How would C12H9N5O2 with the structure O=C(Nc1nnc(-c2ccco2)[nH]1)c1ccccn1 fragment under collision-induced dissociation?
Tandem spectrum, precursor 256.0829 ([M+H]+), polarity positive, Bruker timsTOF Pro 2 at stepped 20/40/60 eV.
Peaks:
* '256.0836' '49'
* '238.0730' '16'
* '177.0422' '2'
* '106.0290' '32'
* '80.0497' '7'
* '78.0339' '100'
Ion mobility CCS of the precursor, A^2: 153.1
